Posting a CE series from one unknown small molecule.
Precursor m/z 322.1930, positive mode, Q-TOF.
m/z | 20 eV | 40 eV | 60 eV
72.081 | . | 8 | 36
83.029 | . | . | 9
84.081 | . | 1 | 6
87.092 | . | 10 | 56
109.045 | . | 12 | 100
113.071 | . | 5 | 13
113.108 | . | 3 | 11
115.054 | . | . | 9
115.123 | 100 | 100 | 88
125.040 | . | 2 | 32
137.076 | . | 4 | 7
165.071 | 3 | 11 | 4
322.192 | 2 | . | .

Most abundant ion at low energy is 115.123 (C6H15N2+); at high energy it is 109.045 (C7H6F+).
Q: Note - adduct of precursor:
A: [M+H]+
Q: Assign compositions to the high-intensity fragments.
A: 165.071 C10H10FO+, 125.040 C7H6FO+, 115.123 C6H15N2+, 113.108 C6H13N2+, 113.071 C5H9N2O+, 109.045 C7H6F+, 87.092 C4H11N2+, 72.081 C4H10N+
Q: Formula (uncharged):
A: C17H24FN3O2
Q: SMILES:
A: CN1CCCN(C(=O)NC2CCCOc3ccc(F)cc32)CC1
Q: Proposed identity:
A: N-(7-fluoro-2,3,4,5-tetrahydro-1-benzoxepin-5-yl)-4-methyl-1,4-diazepane-1-carboxamide
